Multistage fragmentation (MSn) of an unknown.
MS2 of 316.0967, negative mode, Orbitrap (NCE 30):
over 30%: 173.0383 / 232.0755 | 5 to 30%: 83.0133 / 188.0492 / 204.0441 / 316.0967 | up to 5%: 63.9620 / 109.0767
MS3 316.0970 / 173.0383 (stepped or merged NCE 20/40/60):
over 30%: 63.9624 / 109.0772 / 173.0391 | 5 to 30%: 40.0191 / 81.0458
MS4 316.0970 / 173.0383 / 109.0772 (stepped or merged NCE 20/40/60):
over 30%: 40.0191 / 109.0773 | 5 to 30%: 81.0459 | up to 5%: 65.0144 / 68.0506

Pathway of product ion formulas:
C12H18N3O5S-, minus C6H9NO3 gives C6H9N2O2S-, minus O2S gives C6H9N2-
ADDUCT	[M-H]-
FORMULA	C12H19N3O5S
SMILES	CCn1cc(S(=O)(=O)N2CCOC(CC(=O)O)C2)nc1C
